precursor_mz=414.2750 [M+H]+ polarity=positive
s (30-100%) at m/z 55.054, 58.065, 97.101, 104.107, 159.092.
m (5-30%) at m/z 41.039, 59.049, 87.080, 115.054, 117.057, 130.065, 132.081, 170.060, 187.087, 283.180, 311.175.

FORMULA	C24H35N3O3
FRAGMENTS	159.092 C10H11N2+; 104.107 C5H14NO+; 97.101 C7H13+; 58.065 C3H8N+; 55.054 C4H7+
DIAGNOSTIC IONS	159.092 = tryptophan immonium
GROUPS	amide, benzene ring, indole
SMILES	C1CC(C(=O)NC(Cc2c[nH]c3ccccc23)C(=O)NCCCOCC)CCC1C
NAME	N-(3-ETHOXYPROPYL)-3-(1H-INDOL-3-YL)-2-[(4-METHYLCYCLOHEXYL)FORMAMIDO]PROPANAMIDE
INSTRUMENT	Orbitrap ID-X, MSn scans merged into one pseudo-MS2
COLLISION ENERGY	merged NCE 15/20/40/60
